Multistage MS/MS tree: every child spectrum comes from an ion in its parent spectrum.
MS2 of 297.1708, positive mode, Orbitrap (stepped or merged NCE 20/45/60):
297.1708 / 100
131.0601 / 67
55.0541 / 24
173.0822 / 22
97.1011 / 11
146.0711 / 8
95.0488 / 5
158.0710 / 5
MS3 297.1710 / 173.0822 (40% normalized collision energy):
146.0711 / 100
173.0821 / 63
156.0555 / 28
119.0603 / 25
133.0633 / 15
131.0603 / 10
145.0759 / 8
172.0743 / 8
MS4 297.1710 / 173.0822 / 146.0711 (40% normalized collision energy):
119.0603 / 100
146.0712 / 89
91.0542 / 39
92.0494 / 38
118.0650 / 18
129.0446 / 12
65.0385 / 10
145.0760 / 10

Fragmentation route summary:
C17H21N4O+, minus C8H12O gives C9H9N4+, minus CHN gives C8H8N3+
Question: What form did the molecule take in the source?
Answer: [M+H]+
Question: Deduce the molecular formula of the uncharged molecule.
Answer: C17H20N4O
Question: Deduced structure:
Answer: C1CCC(c2nc(Cc3ccc4cn[nH]c4c3)no2)C1(C)C
